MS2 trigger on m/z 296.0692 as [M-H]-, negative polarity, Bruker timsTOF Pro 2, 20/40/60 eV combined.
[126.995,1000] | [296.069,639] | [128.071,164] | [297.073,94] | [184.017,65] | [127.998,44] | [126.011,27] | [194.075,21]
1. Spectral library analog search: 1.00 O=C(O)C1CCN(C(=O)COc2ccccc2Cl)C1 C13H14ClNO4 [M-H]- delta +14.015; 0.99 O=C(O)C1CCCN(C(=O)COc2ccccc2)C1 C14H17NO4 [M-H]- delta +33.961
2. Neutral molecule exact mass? 297.0768
3. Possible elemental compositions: C13H16NO5P (-0.4 ppm), C14H16ClNO4 (-1.0 ppm), C10H17FNO6P (-4.3 ppm), C10H17F2N3OS2 (-5.5 ppm), C9H12N7O3P (+8.6 ppm); 43 CHNOPSFCl formulas within 10 ppm
4. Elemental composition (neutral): C14H16ClNO4
5. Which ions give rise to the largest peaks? 184.017 C8H7ClNO2-; 128.071 C6H10NO2-; 126.995 C6H4ClO-
6. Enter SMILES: CC1(C(=O)O)CCN(C(=O)COc2ccccc2Cl)C1
7. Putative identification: 1-[2-(2-chlorophenoxy)acetyl]-3-methylpyrrolidine-3-carboxylic acid
